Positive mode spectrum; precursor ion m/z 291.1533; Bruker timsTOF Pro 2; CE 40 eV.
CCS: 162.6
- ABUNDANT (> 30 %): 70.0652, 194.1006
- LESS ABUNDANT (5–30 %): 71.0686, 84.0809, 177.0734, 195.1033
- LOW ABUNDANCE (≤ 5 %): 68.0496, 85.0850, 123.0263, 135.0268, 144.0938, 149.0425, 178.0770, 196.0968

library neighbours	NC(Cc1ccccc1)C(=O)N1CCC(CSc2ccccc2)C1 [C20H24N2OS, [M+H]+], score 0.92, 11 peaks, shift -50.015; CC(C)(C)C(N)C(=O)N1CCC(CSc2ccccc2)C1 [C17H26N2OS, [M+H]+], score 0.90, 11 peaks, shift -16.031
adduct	[M+H]+
candidate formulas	C16H22N2OS (+2.5 ppm), C12H22N2O6 (-6.1 ppm), C8H21ClF2N6O (+9.2 ppm); 23 CHNOPSFCl formulas within 10 ppm
formula	C16H22N2OS
fragments	194.1006 C11H16NS+, 177.0734 C11H13S+, 135.0268 C8H7S+, 123.0263 C7H7S+, 84.0809 C5H10N+, 70.0652 C4H8N+
smiles	O=C(C1CCCN1)N1CCC(CSc2ccccc2)C1
